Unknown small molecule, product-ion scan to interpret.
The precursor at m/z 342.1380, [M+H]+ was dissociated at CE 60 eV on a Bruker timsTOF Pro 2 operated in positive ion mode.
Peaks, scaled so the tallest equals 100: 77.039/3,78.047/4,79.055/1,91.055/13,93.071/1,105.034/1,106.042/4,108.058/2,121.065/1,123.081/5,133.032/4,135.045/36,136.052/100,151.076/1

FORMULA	C16H23NO5S
SMILES	COc1cc(C)ccc1OCCC(=O)NC1(C)CCS(=O)(=O)C1
